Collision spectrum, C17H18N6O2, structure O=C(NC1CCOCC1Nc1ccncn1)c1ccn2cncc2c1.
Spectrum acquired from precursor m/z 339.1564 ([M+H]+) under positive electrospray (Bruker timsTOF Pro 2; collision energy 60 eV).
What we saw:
<pre>
81.045/6 C4H5N2+
83.050/7 C5H7O+
90.034/30
95.061/6 C5H7N2+
96.056/21 C4H6N3+
108.056/13 C5H6N3+
117.046/100 C7H5N2+
122.073/8 C6H8N3+
131.061/3 C8H7N2+
145.040/42 C8H5N2O+
150.068/4
178.097/2 C9H12N3O+
</pre>
Ion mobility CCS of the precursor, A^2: 189.2
